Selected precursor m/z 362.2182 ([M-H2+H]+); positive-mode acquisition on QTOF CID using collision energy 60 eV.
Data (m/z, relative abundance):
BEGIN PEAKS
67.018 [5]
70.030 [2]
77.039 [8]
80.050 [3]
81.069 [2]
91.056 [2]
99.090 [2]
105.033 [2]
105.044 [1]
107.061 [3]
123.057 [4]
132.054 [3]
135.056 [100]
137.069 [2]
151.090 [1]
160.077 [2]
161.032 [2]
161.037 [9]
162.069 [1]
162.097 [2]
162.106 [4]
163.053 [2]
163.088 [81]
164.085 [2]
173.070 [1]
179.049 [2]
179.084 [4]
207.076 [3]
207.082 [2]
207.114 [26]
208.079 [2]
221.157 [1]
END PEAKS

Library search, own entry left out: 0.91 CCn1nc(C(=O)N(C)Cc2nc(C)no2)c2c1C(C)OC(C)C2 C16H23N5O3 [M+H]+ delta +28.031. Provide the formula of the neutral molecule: C18H29N5O3. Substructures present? amide; tertiary amine; piperazine; pyrazole. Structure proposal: CCn1nc(C(=O)N2CCN(CC(=O)NC)CC2)c2c1C(C)OC(C)C2.
